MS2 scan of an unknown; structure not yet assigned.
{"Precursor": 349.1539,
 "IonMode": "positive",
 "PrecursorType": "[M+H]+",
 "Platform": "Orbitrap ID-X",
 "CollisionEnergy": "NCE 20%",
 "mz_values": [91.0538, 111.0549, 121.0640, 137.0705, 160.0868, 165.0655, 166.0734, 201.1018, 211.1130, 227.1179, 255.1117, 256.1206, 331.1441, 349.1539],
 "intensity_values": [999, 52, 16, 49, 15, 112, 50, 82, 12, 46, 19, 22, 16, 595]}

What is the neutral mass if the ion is [M+H]+? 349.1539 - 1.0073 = 348.1466 Da.
My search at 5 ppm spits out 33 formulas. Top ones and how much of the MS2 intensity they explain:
C11H18F2N8O3 -1.1 ppm, 100%
C21H20N2O3 -2.2 ppm, 97%
C14H17FN8O2 +2.2 ppm, 99%
Fragment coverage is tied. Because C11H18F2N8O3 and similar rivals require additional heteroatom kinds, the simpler C21H20N2O3 is chosen (-2.2 ppm; RDBE 13).
Formulas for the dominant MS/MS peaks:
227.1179 C14H15N2O+, loss of C7H6O2
201.1018 C12H13N2O+, loss of C9H8O2
166.0734 C8H10N2O2+, loss of C13H11O
165.0655 C8H9N2O2+, loss of C13H12O
137.0705 C7H9N2O+, loss of C14H12O2
111.0549 C5H7N2O+, loss of C16H14O2
91.0538 C7H7+, loss of C14H14N2O3; benzyl/tropylium
Rough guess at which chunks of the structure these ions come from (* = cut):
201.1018 *Nc1ncccc1OCc1ccccc1
111.0549 *Nc1ncccc1O*
91.0538 *Cc1ccccc1
ID: CC(Oc1ccccc1)C(=O)Nc1ncccc1OCc1ccccc1  FORMULA: C21H20N2O3
